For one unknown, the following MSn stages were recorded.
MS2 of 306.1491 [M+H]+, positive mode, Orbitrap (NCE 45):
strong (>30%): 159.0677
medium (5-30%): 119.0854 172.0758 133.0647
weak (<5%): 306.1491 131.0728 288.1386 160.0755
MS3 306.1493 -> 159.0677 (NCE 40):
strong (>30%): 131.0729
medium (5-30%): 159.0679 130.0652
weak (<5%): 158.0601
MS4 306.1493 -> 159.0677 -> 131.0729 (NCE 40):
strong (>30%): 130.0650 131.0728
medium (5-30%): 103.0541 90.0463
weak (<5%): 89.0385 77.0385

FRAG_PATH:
C20H20NO2+ -(C10H11O)-> C10H9NO+ -(CO)-> C9H9N+
Question: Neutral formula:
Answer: C20H19NO2
Question: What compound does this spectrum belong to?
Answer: 1-(3,4-dimethylphenyl)-2-[(2-methyl-8-quinolinyl)oxy]ethanone
Question: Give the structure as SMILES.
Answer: Cc1ccc2cccc(OCC(=O)c3ccc(C)c(C)c3)c2n1
